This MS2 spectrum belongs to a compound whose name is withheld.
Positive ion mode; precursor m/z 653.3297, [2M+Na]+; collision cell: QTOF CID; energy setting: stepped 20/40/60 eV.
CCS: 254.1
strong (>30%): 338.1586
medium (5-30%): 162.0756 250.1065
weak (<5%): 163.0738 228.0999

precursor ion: C32H42N10NaO4+
fragments: 338.1586 C16H21N5NaO2+; 250.1065 C12H13N5Na+; 228.0999 C12H15NNaO2+
formula: C16H21N5O2
rdbe: 9
groups: carboxylic acid, secondary amine, benzene ring
smiles: CC(C)(C(=O)O)C(NCc1nnnn1C1CC1)c1ccccc1
name: 3-{[(1-cyclopropyl-1H-1,2,3,4-tetrazol-5-yl)methyl]amino}-2,2-dimethyl-3-phenylpropanoic acid
